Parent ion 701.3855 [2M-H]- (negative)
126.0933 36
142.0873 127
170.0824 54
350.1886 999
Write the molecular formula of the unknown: C18H26FN3O3. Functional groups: carboxylic acid, amide, tertiary amine, aniline nitrogen, benzene ring, piperazine, aryl fluoride. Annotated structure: CCC(C)N(CC(=O)O)CC(=O)N1CCN(c2ccccc2F)CC1. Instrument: Bruker timsTOF Pro 2. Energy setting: stepped 20/40/60 eV. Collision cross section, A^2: 261.4.
